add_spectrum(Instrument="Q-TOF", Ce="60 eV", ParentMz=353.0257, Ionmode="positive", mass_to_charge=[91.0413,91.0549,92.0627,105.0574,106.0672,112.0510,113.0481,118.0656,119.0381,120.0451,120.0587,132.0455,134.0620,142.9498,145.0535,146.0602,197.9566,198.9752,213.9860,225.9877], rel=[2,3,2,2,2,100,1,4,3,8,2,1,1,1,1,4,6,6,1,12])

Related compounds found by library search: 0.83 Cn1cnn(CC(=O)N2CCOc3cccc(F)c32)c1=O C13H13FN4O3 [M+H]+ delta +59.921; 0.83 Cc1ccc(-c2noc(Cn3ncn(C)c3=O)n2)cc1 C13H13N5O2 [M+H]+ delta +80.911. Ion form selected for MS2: [M+H]+. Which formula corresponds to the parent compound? C13H13BrN4O3. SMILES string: Cn1cnn(CC(=O)N2CCOc3c(Br)cccc32)c1=O.
